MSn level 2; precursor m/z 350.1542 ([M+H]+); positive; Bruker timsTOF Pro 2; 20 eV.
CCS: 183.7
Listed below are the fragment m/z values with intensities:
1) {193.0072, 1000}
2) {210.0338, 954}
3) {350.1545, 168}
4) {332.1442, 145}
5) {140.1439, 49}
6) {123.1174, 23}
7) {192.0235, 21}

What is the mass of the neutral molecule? 349.1460
Looking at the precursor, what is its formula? C17H24N3O3S+
Major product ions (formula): 332.1442 C17H22N3O2S+; 193.0072 C8H5N2O2S+; 140.1439 C9H18N+
Looking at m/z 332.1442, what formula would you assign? C17H22N3O2S+
What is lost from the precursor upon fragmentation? H2O (water) to 332.1442
Elemental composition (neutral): C17H23N3O3S
Unsaturation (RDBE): 8
Structural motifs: amide, alcohol, thiazole, pyrimidine
Structural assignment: Cc1cn2c(=O)c(C(=O)NC(C)(CO)C3CCCCC3)cnc2s1
